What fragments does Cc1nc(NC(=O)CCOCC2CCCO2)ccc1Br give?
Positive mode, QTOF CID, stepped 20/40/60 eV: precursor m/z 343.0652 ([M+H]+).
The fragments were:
85.066:17 91.043:2 108.069:3 142.950:15 157.086:3 169.961:41 186.987:90 198.987:18 212.967:10 222.987:17 240.998:38 343.065:100
